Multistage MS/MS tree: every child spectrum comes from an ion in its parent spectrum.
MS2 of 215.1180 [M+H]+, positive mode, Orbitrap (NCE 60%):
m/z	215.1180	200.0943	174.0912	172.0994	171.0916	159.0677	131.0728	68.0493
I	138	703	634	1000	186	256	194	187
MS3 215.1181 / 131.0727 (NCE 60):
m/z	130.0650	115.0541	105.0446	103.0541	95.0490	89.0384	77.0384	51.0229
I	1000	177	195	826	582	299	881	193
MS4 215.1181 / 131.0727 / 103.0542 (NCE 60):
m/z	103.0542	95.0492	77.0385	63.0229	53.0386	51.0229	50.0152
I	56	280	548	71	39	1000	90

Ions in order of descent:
C13H15N2O+, minus C4H6NO gives C9H9N+, minus CH2N gives C8H7+
Formula	C13H14N2O
Class	Harmala alkaloids
Np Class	Alkaloids > Tryptophan alkaloids > Carboline alkaloids
Smiles	CC1=NCCc2c1[nH]c1cc(OC)ccc21
Name	harmaline
